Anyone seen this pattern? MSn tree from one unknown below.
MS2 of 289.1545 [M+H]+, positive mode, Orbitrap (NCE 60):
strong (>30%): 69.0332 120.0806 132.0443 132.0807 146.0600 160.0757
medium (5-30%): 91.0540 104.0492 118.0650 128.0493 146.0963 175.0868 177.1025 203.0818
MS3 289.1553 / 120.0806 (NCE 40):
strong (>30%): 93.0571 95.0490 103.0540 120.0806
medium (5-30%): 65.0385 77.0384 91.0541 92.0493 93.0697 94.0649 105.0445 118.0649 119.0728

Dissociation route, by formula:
C16H21N2O3+, minus C8H11NO3 gives C8H10N+
formula: C16H20N2O3
smiles: CC1OCCC1C(=O)Nc1ccc2c(c1)C(=O)N(C)CC2
